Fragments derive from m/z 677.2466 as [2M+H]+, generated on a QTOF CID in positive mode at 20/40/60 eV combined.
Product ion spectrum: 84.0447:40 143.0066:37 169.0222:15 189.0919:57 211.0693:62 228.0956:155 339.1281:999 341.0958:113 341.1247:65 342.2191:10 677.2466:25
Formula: C17H20ClFN2O2
Groups: amide, lactam, benzene ring, aryl fluoride, aryl chloride
Name: (2R)-N-{[1-(3-chloro-2-fluorophenyl)cyclopentyl]methyl}-5-oxopyrrolidine-2-carboxamide
Smiles: O=C1CCC(C(=O)NCC2(c3cccc(Cl)c3F)CCCC2)N1
